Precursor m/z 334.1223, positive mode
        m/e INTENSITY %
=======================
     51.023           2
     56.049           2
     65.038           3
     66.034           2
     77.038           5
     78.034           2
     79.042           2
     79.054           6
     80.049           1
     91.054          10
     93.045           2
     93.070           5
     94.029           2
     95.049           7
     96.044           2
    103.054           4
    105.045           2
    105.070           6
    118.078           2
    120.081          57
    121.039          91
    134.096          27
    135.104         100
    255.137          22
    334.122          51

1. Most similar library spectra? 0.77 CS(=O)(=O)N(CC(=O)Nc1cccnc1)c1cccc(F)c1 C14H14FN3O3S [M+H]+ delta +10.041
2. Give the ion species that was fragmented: [M+H]+
3. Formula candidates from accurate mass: C16H16F5NO (-0.5 ppm), C16H19N3O3S (+0.9 ppm), C15H21ClFNO4 (+2.1 ppm), C11H26Cl2N3O2P (+3.2 ppm), C11H14F3N7O2 (-3.3 ppm); 35 CHNOPSFCl formulas within 5 ppm
4. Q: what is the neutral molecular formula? C16H19N3O3S
5. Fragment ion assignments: 135.104 C9H13N+, 121.039 C6H5N2O+, 120.081 C8H10N+
6. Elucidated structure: Cc1ccc(C)c(N(CC(=O)Nc2cccnc2)S(C)(=O)=O)c1
7. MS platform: Orbitrap ID-X, MSn scans merged into one pseudo-MS2
8. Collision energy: merged NCE 20/30/40/60
